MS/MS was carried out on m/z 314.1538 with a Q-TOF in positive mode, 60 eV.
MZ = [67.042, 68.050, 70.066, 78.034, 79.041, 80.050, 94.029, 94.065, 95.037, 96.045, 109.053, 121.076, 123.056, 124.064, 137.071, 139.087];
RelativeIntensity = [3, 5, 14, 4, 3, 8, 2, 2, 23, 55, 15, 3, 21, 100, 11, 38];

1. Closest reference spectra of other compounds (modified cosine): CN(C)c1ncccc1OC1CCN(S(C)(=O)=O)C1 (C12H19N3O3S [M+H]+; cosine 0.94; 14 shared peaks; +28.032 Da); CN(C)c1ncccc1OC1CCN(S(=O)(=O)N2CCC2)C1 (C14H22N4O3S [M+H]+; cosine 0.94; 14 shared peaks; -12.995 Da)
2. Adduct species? [M+H]+
3. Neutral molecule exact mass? 313.1460
4. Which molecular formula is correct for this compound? C14H23N3O3S
5. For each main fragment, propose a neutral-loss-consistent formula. 139.087 C7H11N2O+, 124.064 C6H8N2O+, 96.045 C5H6NO+
6. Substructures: sulfonamide; pyridine; pyrrolidine
7. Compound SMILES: CCCS(=O)(=O)N1CCC(Oc2cccnc2N(C)C)C1
8. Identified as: N,N-dimethyl-3-{[1-(propane-1-sulfonyl)pyrrolidin-3-yl]oxy}pyridin-2-amine
